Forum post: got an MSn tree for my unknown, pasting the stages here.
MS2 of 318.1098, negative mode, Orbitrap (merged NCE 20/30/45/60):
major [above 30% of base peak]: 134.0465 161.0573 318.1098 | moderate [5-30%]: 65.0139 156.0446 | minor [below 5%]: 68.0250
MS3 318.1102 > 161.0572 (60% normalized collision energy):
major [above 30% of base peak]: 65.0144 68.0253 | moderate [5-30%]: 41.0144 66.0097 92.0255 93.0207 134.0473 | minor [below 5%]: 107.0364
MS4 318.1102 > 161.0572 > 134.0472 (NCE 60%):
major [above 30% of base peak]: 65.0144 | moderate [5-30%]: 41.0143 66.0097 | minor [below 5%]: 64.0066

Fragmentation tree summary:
C16H12N7O- -(C10H7NO)-> C6H5N6- -(CHN)-> C5H4N5-
The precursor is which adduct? [M-H]-
Chemical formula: C16H13N7O
Predicted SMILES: c1c(NC(=O)Cn2ccc3ccccc32)ncnc1-n1cncn1
